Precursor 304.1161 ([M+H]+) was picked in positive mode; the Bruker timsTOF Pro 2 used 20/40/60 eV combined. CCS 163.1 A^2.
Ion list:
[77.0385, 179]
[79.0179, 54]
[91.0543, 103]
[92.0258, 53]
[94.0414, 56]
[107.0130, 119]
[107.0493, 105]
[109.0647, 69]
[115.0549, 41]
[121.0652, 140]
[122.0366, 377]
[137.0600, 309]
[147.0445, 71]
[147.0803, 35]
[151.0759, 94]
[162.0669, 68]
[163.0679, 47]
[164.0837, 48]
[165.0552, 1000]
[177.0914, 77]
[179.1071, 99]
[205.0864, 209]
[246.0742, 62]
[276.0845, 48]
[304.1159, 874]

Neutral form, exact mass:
303.1082
Parent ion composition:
C14H17F3NO3+
Neutral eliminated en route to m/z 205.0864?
C2H4F3N
What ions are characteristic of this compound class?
77.0385 = phenyl
So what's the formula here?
C14H16F3NO3
What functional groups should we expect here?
amide; methoxy; benzene ring; trifluoromethyl
Compound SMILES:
C=CCN(CC(F)(F)F)C(=O)c1cc(OC)cc(OC)c1
